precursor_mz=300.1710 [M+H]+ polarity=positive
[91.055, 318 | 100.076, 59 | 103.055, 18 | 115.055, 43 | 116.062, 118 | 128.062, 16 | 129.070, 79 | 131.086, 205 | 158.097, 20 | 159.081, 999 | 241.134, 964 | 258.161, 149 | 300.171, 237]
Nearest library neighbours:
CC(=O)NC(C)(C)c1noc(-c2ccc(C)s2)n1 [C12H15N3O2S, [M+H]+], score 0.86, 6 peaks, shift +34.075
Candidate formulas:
C9H23ClFN7O (+0.2 ppm), C17H21N3O2 (+1.2 ppm), C11H27Cl2N5 (-2.1 ppm), C14H25ClF3N (+3.2 ppm), C11H23F2N3O4 (-6.5 ppm); 22 CHNOPSFCl formulas within 10 ppm
Determine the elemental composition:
C17H21N3O2
Precursor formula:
C17H22N3O2+
rdbe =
9
Resolved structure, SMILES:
CC(=O)NC(C)(C)c1noc(-c2ccc3c(c2)CCCC3)n1
Which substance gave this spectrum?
N-{2-[5-(5,6,7,8-tetrahydronaphthalen-2-yl)-1,2,4-oxadiazol-3-yl]propan-2-yl}acetamide
MS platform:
Bruker timsTOF Pro 2
CE:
20/40/60 eV combined
CCS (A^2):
175.6
